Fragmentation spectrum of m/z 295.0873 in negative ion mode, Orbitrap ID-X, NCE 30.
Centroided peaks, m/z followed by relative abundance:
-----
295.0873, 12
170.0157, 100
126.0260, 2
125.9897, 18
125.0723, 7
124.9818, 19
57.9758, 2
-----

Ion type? [M-H]-. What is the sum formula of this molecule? C12H16N4O3S. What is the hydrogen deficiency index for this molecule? 7. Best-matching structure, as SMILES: CCOC(=O)c1ncn2nc(NCC3CCCO3)sc12.
